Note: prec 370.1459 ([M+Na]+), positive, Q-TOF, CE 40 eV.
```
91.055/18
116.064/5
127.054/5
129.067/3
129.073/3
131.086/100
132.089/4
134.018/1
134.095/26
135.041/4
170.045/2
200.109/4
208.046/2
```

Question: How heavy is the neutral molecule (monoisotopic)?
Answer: 347.1555
Question: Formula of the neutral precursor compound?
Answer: C19H25NO3S
Question: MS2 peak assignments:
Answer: 200.109 C10H18NOS+; 134.095 C7H13NNa+; 131.086 C10H11+; 91.055 C7H7+
Question: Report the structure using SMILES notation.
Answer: O=C(CS(=O)(=O)C1CCCc2ccccc21)NC(C1CC1)C1CC1
Question: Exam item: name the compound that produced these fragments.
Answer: N-(dicyclopropylmethyl)-2-(1,2,3,4-tetrahydronaphthalene-1-sulfonyl)acetamide
